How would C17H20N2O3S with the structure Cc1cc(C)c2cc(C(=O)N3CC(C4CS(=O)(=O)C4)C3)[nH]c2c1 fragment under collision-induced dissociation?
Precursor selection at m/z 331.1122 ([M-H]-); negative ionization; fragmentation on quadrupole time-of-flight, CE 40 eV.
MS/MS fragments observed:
strong (>30%): 144.082 [C10H10N-] 199.088 [C12H11N2O-]
medium (5-30%): 143.074 [C10H9N-] 172.077 [C11H10NO-] 267.150 [C17H19N2O-]
weak (<5%): 63.963 [O2S-] 112.023 [C5H6NS-] 160.044 [C6H10NO2S-] 169.077 [C11H9N2-] 187.087 [C11H11N2O-] 237.103 [C15H13N2O-]
CCS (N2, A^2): 188.0
